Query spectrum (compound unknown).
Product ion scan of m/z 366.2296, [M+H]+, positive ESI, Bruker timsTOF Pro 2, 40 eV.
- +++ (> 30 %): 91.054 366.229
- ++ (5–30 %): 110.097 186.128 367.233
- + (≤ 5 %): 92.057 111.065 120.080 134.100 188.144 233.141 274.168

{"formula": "C21H27N5O", "smiles": "O=C(C1CCc2nncn2C1)N1CCC2(CCN(Cc3ccccc3)C2)C1"}
